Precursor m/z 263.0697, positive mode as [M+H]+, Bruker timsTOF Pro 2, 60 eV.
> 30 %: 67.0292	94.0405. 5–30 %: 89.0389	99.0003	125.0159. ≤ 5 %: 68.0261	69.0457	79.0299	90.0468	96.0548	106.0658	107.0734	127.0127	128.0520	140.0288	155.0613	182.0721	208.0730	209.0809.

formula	C12H11ClN4O
smiles	Cc1ccc(NC(=O)c2nccnc2N)cc1Cl
